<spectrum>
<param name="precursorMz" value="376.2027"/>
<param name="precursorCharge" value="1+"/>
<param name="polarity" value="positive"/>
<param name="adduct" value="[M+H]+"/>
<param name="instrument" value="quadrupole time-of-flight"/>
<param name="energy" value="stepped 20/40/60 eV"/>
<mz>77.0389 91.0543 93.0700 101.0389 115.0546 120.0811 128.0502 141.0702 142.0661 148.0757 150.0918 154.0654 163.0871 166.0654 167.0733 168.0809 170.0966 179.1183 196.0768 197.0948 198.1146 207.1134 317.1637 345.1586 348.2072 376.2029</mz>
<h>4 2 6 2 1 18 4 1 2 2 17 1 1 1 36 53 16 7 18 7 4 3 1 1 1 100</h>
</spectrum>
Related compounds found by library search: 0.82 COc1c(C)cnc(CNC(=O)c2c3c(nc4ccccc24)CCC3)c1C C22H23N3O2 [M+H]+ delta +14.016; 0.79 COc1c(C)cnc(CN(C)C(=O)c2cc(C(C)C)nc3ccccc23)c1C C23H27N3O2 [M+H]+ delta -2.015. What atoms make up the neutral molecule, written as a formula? C23H25N3O2. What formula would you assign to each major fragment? 196.0768 C13H10NO+; 179.1183 C10H15N2O+; 170.0966 C12H12N+; 168.0809 C12H10N+; 167.0733 C12H9N+; 150.0918 C9H12NO+; 120.0811 C8H10N+; 77.0389 C6H5+. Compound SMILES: COc1c(C)cnc(CN(C)C(=O)c2cc(C3CC3)nc3ccccc23)c1C.
